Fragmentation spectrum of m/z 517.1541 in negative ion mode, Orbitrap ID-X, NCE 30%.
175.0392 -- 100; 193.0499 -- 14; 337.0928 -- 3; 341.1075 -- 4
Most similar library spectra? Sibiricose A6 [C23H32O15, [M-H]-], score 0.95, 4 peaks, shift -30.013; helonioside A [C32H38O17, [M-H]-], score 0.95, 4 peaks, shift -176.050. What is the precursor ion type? [M-H]-. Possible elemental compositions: C13H29F3N6O10S (-0.8 ppm), C13H27ClF4N8O7 (-2.6 ppm), C22H30O14 (-4.2 ppm), C20H23F5N8OS (-4.2 ppm), C28H24F2N4O2S (+5.0 ppm); 254 CHNOPSFCl formulas within 5 ppm. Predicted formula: C22H30O14. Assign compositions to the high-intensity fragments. 341.1075 C12H21O11-; 337.0928 C16H17O8-; 193.0499 C10H9O4-; 175.0392 C10H7O3-. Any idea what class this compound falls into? Hydroxycinnamic acids and derivatives. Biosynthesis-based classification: Shikimates and Phenylpropanoids; Phenylpropanoids (C6-C3); Cinnamic acids and derivatives. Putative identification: Sibiricose A5. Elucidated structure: COc1cc(C=CC(=O)OC2C(O)C(CO)OC2(CO)OC2OC(CO)C(O)C(O)C2O)ccc1O.
